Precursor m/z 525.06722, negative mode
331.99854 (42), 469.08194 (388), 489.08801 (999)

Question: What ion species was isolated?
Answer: [M+Cl]-
Question: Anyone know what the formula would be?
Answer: C23H21Cl2FN4O3
Question: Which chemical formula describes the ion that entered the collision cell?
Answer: C23H21Cl3FN4O3-
Question: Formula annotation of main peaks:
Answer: 489.08801 C23H20Cl2FN4O3-; 469.08194 C23H19Cl2N4O3-; 331.99854 C15H8Cl2N3O2-
Question: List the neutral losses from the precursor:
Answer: ClH (hydrogen chloride) to 489.08801
Question: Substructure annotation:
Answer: amide; methoxy; aniline nitrogen; benzene ring; piperidine; pyrimidine; aryl fluoride
Question: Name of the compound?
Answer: Poziotinib
Question: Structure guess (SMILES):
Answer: c1cc(Nc2ncnc3cc(OC)c(OC4CCN(C(=O)C=C)CC4)cc23)c(F)c(Cl)c1Cl
Question: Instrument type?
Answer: Orbitrap ID-X
Question: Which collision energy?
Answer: NCE 20%
